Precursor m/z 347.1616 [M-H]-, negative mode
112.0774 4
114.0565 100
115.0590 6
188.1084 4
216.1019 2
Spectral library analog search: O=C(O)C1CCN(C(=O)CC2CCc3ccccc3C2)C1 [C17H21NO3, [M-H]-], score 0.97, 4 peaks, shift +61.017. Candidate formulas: C18H24N2O5 (+1.0 ppm), C19H20N6O (-2.8 ppm), C19H25FN2OS (+4.9 ppm), C12H22F2N8S (+9.4 ppm); 55 CHNOPSFCl formulas within 10 ppm. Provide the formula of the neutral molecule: C18H24N2O5. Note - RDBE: 8. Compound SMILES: C1(C(=O)O)CCCN1C(=O)CC(NC(C)=O)c1ccccc1OCC. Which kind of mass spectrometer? Bruker timsTOF Pro 2. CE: 40 eV. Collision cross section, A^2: 183.7.
